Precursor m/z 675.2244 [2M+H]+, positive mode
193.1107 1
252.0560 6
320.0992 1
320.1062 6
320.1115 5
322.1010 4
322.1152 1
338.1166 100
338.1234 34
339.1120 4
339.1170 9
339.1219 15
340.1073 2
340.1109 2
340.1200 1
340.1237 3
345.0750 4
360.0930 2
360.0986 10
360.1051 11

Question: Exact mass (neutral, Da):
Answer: 337.1096
Question: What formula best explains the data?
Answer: C15H19N3O4S
Question: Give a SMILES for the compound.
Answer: c1cc(NS(=O)(=O)c2cn[nH]c2C)ccc1CC(CC)C(=O)O
Question: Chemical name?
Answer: 2-{[4-(5-methyl-1H-pyrazole-4-sulfonamido)phenyl]methyl}butanoic acid
Question: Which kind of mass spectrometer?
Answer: Bruker timsTOF Pro 2
Question: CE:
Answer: 20 eV
Question: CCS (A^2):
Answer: 241.7
